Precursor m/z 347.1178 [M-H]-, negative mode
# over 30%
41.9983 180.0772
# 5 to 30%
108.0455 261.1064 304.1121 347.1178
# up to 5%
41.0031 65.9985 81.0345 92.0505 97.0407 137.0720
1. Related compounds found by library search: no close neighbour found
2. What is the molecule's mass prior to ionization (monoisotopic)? 348.1256
3. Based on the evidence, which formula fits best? C16H20N4O3S
4. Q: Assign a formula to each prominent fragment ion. 180.0772 C8H10N3O2-; 137.0720 C7H9N2O-; 41.9983 CNO-
5. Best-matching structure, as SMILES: CC(Cc1ccsc1)NC(=O)NCc1cn(C2CC2)c(=O)[nH]c1=O
6. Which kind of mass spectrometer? Orbitrap ID-X, MSn scans merged into one pseudo-MS2
7. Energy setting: merged NCE 15/20/30/40/60
